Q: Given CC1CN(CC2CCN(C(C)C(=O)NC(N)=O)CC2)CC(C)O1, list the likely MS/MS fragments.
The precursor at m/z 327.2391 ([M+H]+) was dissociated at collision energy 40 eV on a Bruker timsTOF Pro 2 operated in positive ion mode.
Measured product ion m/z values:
195.113:1000(C10H15N2O2+) 169.134:547(C9H17N2O+) 124.112:343(C8H14N+) 126.128:70(C8H16N+) 167.118:57(C9H15N2O+) 196.170:54(C12H22NO+) 98.097:40(C6H12N+) 128.107:38(C7H14NO+)
CCS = 175.8
